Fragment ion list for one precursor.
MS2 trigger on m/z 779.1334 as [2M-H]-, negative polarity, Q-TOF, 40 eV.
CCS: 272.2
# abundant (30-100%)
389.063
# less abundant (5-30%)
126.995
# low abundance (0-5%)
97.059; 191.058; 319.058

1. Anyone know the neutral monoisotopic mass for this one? 390.0707
2. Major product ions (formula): 319.058 C12H11ClF3N4O-
3. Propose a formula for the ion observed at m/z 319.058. C12H11ClF3N4O-
4. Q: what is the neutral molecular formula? C15H14ClF3N4O3
5. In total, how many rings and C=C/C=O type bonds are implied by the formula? 9
6. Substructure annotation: carboxylic acid; tertiary amine; benzene ring; trifluoromethyl; aryl chloride
7. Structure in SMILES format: C(COc1ccc(C(=O)O)cc1Cl)N1CCn2c(nnc2C(F)(F)F)C1
